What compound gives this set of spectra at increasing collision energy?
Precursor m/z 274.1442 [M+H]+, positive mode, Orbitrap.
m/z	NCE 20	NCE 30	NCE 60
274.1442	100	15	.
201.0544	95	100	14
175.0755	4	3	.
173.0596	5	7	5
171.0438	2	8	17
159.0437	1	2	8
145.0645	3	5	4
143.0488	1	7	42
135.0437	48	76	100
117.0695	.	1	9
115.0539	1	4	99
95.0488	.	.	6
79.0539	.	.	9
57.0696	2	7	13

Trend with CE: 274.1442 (C16H20NO3+) dominant early, 135.0437 (C8H7O2+) dominant late.
Question: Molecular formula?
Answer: C16H19NO3
Question: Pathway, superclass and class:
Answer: Shikimates and Phenylpropanoids / Phenylpropanoids (C6-C3)
Question: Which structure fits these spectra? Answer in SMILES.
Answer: CC(C)CNC(=O)C=CC=Cc1ccc2c(c1)OCO2
Question: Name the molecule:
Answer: Piperlonguminine
Question: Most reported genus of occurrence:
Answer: Piper
